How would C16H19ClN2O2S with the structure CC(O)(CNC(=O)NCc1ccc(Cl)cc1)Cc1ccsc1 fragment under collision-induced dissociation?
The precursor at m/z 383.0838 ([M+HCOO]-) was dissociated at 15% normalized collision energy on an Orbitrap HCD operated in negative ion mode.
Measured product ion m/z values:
44.9977, 66;
196.0428, 3 <C9H10NO2S->;
239.0584, 9 <C11H12ClN2O2->;
337.0774, 100 <C16H18ClN2O2S->;
383.0831, 22
